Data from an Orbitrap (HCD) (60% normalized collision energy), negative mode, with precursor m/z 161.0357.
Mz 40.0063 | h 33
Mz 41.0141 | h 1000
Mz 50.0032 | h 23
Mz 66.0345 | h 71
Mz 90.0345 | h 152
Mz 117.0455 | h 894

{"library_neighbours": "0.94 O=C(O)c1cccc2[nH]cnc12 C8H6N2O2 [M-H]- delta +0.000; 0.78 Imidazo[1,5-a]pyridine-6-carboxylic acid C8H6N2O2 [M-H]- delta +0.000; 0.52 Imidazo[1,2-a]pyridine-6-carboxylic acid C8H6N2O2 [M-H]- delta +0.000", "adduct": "[M-H]-", "formula": "C8H6N2O2", "fragments": "117.0455 C7H5N2-", "name": "Indazole-3-carboxylic acid", "smiles": "O=C(O)c1n[nH]c2ccccc12"}
